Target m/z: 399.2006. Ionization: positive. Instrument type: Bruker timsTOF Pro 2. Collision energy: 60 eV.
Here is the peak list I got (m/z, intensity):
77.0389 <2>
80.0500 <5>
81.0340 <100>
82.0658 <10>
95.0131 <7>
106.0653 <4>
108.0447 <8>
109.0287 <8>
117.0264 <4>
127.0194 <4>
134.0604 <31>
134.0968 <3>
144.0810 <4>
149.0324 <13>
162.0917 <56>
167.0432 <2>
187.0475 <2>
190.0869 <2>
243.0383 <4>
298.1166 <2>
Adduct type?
[M+H]+
Write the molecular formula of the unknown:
C19H25F3N4O2
Give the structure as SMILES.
CCN(CC)Cc1ccc(C(=O)N2CCCC(n3ccc(C(F)(F)F)n3)C2)o1
